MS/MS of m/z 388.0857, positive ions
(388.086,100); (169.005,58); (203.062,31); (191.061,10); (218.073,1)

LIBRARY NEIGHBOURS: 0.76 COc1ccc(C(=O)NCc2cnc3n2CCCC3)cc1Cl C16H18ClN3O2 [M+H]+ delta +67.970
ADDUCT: [M+H]+
CANDIDATE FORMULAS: C19H15ClFN3O3 (-0.4 ppm), C12H20ClF5NO3P (-1.4 ppm), C20H13N5O2S (-1.5 ppm), C20H19ClNO3P (-1.8 ppm), C10H22N5O5PS2 (-4.1 ppm); 80 CHNOPSFCl formulas within 5 ppm
FORMULA: C19H15ClFN3O3
PRECURSOR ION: C19H16ClFN3O3+
SMILES: c12ccc(F)cn1c(=O)c1c(n2)CCN(C(=O)c2cc(Cl)ccc2OC)C1
INSTRUMENT: Orbitrap ID-X
COLLISION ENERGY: NCE 20%
